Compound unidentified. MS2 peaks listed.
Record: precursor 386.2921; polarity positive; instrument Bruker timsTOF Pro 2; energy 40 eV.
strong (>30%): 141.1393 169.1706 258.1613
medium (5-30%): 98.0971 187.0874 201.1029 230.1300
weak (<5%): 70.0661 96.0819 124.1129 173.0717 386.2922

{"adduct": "[M+H]+", "formula": "C22H35N5O", "smiles": "CC(C)N1CCN(CCCN2CCC(n3c(=O)[nH]c4ccccc43)CC2)CC1"}
